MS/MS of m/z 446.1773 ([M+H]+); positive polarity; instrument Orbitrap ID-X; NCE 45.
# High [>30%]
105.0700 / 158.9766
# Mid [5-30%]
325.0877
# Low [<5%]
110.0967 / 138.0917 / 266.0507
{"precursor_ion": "C24H30Cl2N3O+", "fragments": "325.0877 C16H19Cl2N2O+, 158.9766 C7H5Cl2+, 138.0917 C8H12NO+, 105.0700 C8H9+", "formula": "C24H29Cl2N3O", "class": "Organoheterocyclic compounds > Azaspirodecane derivatives", "groups": "tertiary amine; urea; benzene ring; piperidine; pyrrolidine; aryl chloride", "smiles": "Cc1ccc(CNC(=O)N2CCCC3(CCN(Cc4ccc(Cl)c(Cl)c4)C3)C2)cc1"}
